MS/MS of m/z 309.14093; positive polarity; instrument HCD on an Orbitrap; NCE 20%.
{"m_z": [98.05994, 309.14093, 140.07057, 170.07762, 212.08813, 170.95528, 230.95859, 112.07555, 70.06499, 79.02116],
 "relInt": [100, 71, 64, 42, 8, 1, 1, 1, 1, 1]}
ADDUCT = [M+H]+
CANDIDATE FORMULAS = C16H18F2N2O2 (+0.1 ppm), C13H25ClN2O2S (+3.7 ppm), C12H25N2O3PS (+4.2 ppm); 19 CHNOPSFCl formulas within 5 ppm
FORMULA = C16H18F2N2O2
SMILES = O=C1CCCC(CC(=O)N2CCCc3cc(F)c(F)cc32)N1
